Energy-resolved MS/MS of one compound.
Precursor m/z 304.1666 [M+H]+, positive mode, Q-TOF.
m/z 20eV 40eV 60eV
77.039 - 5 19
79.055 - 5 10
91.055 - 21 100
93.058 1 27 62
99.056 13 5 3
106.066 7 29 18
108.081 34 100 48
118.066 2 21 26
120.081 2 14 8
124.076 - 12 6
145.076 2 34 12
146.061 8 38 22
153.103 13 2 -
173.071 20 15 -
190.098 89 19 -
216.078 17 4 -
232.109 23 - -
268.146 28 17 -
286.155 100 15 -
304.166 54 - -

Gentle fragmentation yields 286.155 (C16H20N3O2+) as the main ion, while stronger fragmentation makes 91.055 (C7H7+) the main ion.
formula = C16H21N3O3
smiles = Cc1ccc(NC(=O)Cc2noc(CC(O)C(C)C)n2)cc1
